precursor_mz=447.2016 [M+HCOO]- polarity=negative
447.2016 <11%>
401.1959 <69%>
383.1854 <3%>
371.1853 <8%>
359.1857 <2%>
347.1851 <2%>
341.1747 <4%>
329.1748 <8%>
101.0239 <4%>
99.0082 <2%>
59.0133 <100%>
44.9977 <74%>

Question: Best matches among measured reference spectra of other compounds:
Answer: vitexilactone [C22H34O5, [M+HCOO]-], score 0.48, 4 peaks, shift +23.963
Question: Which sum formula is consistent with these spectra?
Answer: C23H30O6
Question: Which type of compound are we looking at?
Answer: Pregnane steroids
Question: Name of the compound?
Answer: prednisolone acetate
Question: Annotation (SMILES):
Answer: O=C1C=CC2(C)C(=C1)CCC1C2C(O)CC2(C)C1CCC2(O)C(=O)COC(C)=O
Question: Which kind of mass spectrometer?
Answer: Orbitrap ID-X
Question: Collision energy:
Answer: NCE 15%
